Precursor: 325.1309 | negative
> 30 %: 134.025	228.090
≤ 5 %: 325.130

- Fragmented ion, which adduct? [M-H]-
- Elemental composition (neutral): C17H18N4O3
- Can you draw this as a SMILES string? N#CC1(C(=O)Nc2ccc(OCc3nnc(C)o3)cc2)CCCC1
- Instrument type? Bruker timsTOF Pro 2
- CE: 20 eV
- CCS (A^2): 185.7
